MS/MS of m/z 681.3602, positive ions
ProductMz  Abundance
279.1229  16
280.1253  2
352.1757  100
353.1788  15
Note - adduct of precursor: [2M+Na]+. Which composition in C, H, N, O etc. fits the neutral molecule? C17H23N5O2. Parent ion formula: C34H46N10NaO4+. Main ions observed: 279.1229 C16H15N4O+. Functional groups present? amide, alcohol, tertiary amine, benzene ring, piperidine. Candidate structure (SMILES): CNC(=O)CC1(O)CCCN(Cc2nncn2-c2ccccc2)C1. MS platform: Bruker timsTOF Pro 2. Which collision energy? 20/40/60 eV combined. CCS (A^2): 261.2.
